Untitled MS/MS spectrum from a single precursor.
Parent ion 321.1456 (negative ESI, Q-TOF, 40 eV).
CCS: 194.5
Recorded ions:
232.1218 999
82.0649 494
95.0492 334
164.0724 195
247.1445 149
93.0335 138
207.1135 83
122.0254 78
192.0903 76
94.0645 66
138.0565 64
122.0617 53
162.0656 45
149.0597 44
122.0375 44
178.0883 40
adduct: [M-H]-
formula: C16H22N2O5
smiles: C1CN(C2(C(=O)O)CCOC2)CCN1C(=O)c1cc(C)oc1C
